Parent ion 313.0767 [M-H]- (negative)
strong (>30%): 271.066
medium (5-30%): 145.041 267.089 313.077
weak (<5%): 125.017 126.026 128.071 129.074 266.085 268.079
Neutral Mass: 314.0837
Candidate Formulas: C13H8F2N8 (-0.1 ppm), C15H14N4O2S (+0.7 ppm), C8H17ClFN6O2P (+5.3 ppm), C7H13ClF2N8O2 (+6.9 ppm), C11H16F2O8 (+8.4 ppm); 62 CHNOPSFCl formulas within 10 ppm
Formula: C15H14N4O2S
Fragments: 271.066 C13H11N4OS-; 145.041 C8H5N2O-; 126.026 C5H6N2S-
Smiles: n1nc(C)oc1-c1ccccc1C(=O)Nc1nc(C)c(C)s1
Instrument: Bruker timsTOF Pro 2
Collision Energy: 20 eV
Ccs: 244.7
